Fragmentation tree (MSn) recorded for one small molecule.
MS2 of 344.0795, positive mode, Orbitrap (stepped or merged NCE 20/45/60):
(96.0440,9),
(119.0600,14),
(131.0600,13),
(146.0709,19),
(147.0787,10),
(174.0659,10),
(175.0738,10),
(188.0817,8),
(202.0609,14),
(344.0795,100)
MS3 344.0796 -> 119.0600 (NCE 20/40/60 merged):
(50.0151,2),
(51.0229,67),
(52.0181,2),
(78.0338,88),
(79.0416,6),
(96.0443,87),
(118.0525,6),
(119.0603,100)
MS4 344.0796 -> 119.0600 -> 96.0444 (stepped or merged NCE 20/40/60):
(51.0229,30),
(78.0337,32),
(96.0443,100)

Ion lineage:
C17H15ClN3O3+ -(C10H8ClNO3)-> C7H7N2+
adduct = [M+H]+
formula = C17H14ClN3O3
smiles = Cc1nc2ccccn2c(=O)c1NC(=O)COc1ccc(Cl)cc1
